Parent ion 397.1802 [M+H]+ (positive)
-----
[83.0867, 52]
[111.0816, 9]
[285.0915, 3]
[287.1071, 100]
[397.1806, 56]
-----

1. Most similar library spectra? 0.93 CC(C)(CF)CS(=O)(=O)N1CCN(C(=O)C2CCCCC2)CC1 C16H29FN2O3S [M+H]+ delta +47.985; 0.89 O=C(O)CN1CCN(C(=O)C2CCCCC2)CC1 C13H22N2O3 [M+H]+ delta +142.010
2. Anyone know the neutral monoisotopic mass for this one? 396.1719
3. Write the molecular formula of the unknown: C19H28N2O5S
4. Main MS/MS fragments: 287.1071 C12H19N2O4S+, 285.0915 C12H17N2O4S+, 111.0816 C7H11O+, 83.0867 C6H11+
5. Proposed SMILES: C1CC(CC)(C(=O)N2CCN(S(=O)(=O)c3cc(OC)ccc3OC)CC2)C1
6. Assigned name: 1-(2,5-dimethoxybenzenesulfonyl)-4-(1-ethylcyclobutanecarbonyl)piperazine
7. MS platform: Bruker timsTOF Pro 2
8. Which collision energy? 20 eV
9. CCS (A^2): 193.9
